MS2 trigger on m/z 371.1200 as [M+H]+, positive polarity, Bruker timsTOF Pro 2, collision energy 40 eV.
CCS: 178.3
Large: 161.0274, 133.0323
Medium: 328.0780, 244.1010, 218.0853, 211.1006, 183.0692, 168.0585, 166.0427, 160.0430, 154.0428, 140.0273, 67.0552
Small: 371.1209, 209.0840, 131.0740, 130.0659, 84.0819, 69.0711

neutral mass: 370.1118
precursor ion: C17H24ClN2O3S+
fragments: 244.1010 C11H18NO3S+, 218.0853 C9H16NO3S+, 211.1006 C11H16ClN2+, 166.0427 C9H9ClN+, 161.0274 C6H9O3S+, 160.0430 C6H10NO2S+, 154.0428 C8H9ClN+, 133.0323 C5H9O2S+
formula: C17H23ClN2O3S
rdbe: 7
groups: amide; aniline nitrogen; benzene ring; aryl chloride
smiles: O=C(C1CCS(=O)(=O)CC1)N1CCCN(c2ccccc2Cl)CC1
